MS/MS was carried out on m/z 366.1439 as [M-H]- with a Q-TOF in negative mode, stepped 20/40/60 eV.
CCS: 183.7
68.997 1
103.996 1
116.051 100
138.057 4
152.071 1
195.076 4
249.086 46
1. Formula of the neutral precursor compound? C18H20F3N3O2
2. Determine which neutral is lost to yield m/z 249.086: C8H7N
3. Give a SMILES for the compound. O=C(NCC(F)(F)F)C1CCCN1C(=O)CCn1ccc2ccccc21
